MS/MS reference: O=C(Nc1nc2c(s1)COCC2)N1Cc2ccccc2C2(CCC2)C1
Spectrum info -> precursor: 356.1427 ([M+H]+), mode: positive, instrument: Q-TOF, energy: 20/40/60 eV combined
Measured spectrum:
<peaks>
(129.0703,1.00) [C10H9+]
(356.1432,0.79) [C19H22N3O2S+]
(183.0225,0.48) [C7H7N2O2S+]
(174.1280,0.36) [C12H16N+]
(153.0119,0.24) [C6H5N2OS+]
(115.0546,0.24) [C9H7+]
(157.1014,0.20) [C12H13+]
(128.0623,0.18) [C10H8+]
(91.0546,0.12) [C7H7+]
(142.0780,0.11) [C11H10+]
(127.0545,0.06) [C10H7+]
(141.0703,0.04) [C11H9+]
(200.1072,0.02) [C13H14NO+]
</peaks>
